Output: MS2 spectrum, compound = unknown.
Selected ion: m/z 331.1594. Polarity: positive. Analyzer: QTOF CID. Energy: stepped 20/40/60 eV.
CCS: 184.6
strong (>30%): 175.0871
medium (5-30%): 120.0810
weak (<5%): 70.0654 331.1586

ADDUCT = [M+H]+
NEUTRAL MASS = 330.1514
PRECURSOR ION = C17H23N4OS+
FRAGMENTS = 175.0871 C10H11N2O+; 70.0654 C4H8N+
DIAGNOSTIC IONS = 70.0654 = pyrrolinium (proline/pyrrolidine immonium)
FORMULA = C17H22N4OS
RDBE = 9
GROUPS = amide, pyridine, pyrrolidine, thiazole
NAME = N-[(2-ethyl-1,3-thiazol-4-yl)methyl]-N-methyl-6-(pyrrolidin-1-yl)pyridine-3-carboxamide
SMILES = CCc1nc(CN(C)C(=O)c2ccc(N3CCCC3)nc2)cs1
